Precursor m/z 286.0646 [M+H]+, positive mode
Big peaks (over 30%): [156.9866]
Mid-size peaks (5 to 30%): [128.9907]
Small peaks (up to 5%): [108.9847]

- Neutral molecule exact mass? 285.0568
- Possible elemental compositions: C13H13ClFNO3 (+1.8 ppm), C8H14Cl2FN5O (+4.8 ppm), C11H9F6NO (-5.3 ppm), C7H13F5NO3P (+7.0 ppm); 42 CHNOPSFCl formulas within 10 ppm
- Molecular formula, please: C13H13ClFNO3
- Any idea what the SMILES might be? O=C(O)C1CCCN(C(=O)c2cccc(F)c2Cl)C1
- Instrument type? Bruker timsTOF Pro 2
- Collision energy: 40 eV
- Collision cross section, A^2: 154.1
